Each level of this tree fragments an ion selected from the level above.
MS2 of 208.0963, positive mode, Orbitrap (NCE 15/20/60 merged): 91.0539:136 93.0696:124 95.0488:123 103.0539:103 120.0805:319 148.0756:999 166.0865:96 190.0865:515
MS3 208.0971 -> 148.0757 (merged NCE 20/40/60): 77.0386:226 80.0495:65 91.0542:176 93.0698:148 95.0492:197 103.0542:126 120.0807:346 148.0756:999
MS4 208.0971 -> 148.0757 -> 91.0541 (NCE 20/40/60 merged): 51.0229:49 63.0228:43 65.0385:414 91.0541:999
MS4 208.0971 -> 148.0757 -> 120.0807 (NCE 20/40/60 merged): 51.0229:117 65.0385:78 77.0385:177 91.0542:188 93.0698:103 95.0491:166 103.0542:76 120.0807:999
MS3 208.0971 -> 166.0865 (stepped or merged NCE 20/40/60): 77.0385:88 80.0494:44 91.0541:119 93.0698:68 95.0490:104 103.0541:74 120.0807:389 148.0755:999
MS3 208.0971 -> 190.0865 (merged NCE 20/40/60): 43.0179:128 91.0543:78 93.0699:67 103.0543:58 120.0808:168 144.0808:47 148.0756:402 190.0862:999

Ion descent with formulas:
C11H14NO3+ -(C2H4O2)-> C9H10NO+ -(C2H3NO)-> C7H7+
C11H14NO3+ -(C2H4O2)-> C9H10NO+ -(CO)-> C8H10N+
C11H14NO3+ -(C2H2O)-> C9H12NO2+
C11H14NO3+ -(H2O)-> C11H12NO2+
Q: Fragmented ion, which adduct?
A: [M+H]+
Q: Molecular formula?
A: C11H13NO3
Q: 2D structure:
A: C(=O)(O)c1cc(C)cc(C)c1NC(C)=O
